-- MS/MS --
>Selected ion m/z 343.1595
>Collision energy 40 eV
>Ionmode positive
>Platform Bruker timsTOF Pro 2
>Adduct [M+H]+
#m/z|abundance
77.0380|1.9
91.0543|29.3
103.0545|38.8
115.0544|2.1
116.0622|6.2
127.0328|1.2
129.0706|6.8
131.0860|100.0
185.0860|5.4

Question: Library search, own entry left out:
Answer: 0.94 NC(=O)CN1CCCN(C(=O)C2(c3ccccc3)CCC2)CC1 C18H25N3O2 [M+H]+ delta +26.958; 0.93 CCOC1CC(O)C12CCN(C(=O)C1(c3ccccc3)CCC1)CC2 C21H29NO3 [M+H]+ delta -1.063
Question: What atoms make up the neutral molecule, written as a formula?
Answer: C18H22N4OS
Question: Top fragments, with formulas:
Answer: 131.0860 C10H11+; 103.0545 C8H7+; 91.0543 C7H7+
Question: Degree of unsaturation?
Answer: 10
Question: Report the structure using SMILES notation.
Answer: C1CN(C(=O)C2(c3ccccc3)CCC2)CCN1c1nc(C)ns1
